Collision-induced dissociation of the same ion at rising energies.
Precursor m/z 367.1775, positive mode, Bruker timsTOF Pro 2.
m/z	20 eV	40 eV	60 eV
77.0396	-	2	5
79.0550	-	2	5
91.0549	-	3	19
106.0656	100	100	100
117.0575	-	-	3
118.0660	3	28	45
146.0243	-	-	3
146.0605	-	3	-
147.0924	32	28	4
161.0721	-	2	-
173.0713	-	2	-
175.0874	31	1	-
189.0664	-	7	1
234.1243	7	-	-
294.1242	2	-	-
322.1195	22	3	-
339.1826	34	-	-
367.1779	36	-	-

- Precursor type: [M+H]+
- Which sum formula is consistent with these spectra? C20H22N4O3
- Candidate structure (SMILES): CN(C)C(=O)c1cccc(NC(=O)CN2CC(=O)Nc3ccccc3C2)c1
